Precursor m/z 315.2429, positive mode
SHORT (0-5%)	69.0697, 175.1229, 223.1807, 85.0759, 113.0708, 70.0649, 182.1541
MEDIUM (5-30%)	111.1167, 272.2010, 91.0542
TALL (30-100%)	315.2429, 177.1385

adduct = [M+H]+
candidate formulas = C20H30N2O (-0.6 ppm), C10H28F2N8O (+0.7 ppm), C15H30F4N2 (+3.5 ppm), C17H31FN2O2 (-4.2 ppm); 5 CHNOPSFCl formulas within 5 ppm
formula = C20H30N2O
fragments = 272.2010 C18H26NO+; 177.1385 C11H17N2+; 175.1229 C11H15N2+; 111.1167 C8H15+; 91.0542 C7H7+; 69.0697 C5H9+
smiles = CCC1CCC(C(=O)N2CCN(Cc3ccccc3)CC2)CC1
instrument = Orbitrap ID-X
collision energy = NCE 20
